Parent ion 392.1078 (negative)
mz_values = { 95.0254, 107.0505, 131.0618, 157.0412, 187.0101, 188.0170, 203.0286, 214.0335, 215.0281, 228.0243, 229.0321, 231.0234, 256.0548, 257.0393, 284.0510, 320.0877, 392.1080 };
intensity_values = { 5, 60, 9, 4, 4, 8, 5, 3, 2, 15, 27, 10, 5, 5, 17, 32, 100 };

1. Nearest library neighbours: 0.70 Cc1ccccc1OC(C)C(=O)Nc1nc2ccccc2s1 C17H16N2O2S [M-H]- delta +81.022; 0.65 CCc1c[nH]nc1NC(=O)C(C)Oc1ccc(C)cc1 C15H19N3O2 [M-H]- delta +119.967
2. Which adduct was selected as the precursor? [M-H]-
3. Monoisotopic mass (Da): 393.1147
4. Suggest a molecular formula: C21H19N3O3S
5. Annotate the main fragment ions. 320.0877 C18H14N3OS-; 284.0510 C14H10N3O2S-; 257.0393 C13H9N2O2S-; 256.0548 C13H10N3OS-; 228.0243 C11H6N3OS-; 203.0286 C10H7N2OS-; 187.0101 C10H5NOS-; 107.0505 C7H7O-
6. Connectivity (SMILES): Cc1cccc(OC(C)C(=O)Nc2nc(-c3ccc4c(c3)CC(=O)N4)cs2)c1
7. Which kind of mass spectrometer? Bruker timsTOF Pro 2
8. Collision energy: 20/40/60 eV combined
9. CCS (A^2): 206.6
